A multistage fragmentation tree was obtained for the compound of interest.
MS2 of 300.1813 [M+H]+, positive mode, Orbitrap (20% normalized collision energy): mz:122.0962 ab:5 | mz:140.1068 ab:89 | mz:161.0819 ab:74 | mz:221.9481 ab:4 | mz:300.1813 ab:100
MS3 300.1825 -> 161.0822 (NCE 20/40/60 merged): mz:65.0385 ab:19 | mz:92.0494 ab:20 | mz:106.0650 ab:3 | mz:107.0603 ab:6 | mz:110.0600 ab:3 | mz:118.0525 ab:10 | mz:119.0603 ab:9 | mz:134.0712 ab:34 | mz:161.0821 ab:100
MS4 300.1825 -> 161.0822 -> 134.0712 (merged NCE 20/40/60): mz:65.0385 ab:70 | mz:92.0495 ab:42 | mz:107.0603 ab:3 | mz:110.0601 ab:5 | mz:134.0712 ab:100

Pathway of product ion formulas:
C16H22N5O+ -(C8H13NO)-> C8H9N4+ -(CHN)-> C7H8N3+
Molecular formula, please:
C16H21N5O
Proposed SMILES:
O=C(CCC1CCNCC1)Nc1ccc(-c2ncn[nH]2)cc1
